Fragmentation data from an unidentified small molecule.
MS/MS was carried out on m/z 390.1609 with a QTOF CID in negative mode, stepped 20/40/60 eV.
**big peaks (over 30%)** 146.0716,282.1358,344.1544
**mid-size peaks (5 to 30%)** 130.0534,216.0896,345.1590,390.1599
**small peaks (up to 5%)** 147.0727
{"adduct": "[M+HCOO]-", "neutral_mass": "345.1623", "precursor_ion": "C18H24N5O3S-", "fragments": "344.1544 C17H22N5OS-, 282.1358 C15H16N5O-, 146.0716 C8H8N3-", "neutral_losses": "CH2O2 (formic acid from the adduct) to 344.1544", "formula": "C17H23N5OS", "rdbe": "9", "groups": "urea, thioether, benzene ring", "smiles": "CCSC1CCC(NC(=O)NCc2cccc(-n3cncn3)c2)C1"}
